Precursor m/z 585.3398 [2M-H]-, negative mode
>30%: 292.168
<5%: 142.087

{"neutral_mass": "293.1739", "formula": "C15H23N3O3", "fragments": "292.168 C15H22N3O3-; 142.087 C7H12NO2-", "smiles": "Cc1nccn1CCCC(=O)NC1CCC(C(=O)O)CC1", "instrument": "Bruker timsTOF Pro 2", "collision_energy": "40 eV", "ccs": "252.3"}
